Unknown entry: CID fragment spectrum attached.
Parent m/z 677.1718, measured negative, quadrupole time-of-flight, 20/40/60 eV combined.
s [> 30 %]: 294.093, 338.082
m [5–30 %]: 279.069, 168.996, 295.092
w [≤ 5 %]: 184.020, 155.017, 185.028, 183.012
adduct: [2M-H]-
precursor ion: C28H33N6O10S2-
formula: C14H17N3O5S
smiles: c1cc(S(=O)(=O)Nc2cnn(CC)c2)cc(CC(=O)O)c1OC
name: 2-{5-[(1-ethyl-1H-pyrazol-4-yl)sulfamoyl]-2-methoxyphenyl}acetic acid
